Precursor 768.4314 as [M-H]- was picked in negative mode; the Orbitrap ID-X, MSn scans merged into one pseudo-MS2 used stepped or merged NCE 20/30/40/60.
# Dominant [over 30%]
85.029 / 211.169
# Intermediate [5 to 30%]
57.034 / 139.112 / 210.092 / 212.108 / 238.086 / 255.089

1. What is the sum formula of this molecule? C43H63NO11
2. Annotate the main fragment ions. 211.169 C13H23O2-; 139.112 C9H15O-; 85.029 C4H5O2-; 57.034 C3H5O-
3. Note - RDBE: 13
4. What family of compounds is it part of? Phenylpropanoids and polyketides > Macrolides and analogues > Milbemycins
5. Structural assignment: COC1CC(OC2C(C)=CCC3CC(CC4(CCC(C)C(C5CCCCC5)O4)O3)OC(=O)C3C=C(C)C(=NO)C4OCC(=CC=CC2C)C34O)OC(C)C1O
6. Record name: selamectin
